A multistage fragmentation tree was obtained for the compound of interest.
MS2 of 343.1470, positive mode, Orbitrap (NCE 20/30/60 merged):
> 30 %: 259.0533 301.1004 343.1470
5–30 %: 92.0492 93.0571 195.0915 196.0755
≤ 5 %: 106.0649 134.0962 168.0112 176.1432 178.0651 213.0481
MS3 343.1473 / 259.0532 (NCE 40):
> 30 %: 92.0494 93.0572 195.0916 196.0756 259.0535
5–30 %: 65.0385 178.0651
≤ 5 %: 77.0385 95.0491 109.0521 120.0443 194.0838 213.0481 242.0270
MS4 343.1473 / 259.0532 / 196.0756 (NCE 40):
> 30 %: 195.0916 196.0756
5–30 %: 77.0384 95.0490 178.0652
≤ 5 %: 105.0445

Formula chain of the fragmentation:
C19H23N2O2S+, minus C6H12 gives C13H11N2O2S+
Q: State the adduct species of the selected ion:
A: [M+H]+
Q: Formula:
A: C19H22N2O2S
Q: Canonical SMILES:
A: CC(C)c1cccc(C(C)C)c1NC1=NS(=O)(=O)c2ccccc21
